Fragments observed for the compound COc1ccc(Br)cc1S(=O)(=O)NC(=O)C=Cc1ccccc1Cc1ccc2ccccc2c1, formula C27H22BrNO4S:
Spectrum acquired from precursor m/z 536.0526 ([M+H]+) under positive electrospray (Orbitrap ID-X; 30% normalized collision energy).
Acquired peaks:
+++, > 30 %: 141.070	229.102
++, 5–30 %: 115.054
